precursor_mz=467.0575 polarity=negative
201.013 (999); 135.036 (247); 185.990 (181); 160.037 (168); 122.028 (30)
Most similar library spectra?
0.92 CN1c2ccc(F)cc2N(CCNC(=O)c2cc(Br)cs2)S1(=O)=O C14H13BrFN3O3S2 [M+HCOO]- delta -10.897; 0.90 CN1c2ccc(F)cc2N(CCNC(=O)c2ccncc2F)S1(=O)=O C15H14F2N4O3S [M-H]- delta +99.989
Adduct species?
[M+Cl]-
What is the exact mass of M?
432.0879
Which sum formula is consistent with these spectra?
C17H16F4N4O3S
What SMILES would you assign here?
c1cccc(C(F)(F)F)c1NC(=O)NCCN1c2cc(F)ccc2N(C)S1(=O)=O
Instrument:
Orbitrap ID-X
Collision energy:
NCE 60%
